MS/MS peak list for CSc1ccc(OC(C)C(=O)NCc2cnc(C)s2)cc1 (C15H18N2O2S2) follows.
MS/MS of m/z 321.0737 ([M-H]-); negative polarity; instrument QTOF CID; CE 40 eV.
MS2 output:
large (> 30 %): 123.9987 [C6H4OS-]
medium (5–30 %): 98.0072 [C4H4NS-], 139.0234 [C7H7OS-], 233.0210
small (≤ 5 %): 136.0402, 175.0353, 176.0433, 200.0393, 215.0676, 231.0058, 232.0144, 234.0269
CCS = 178.2
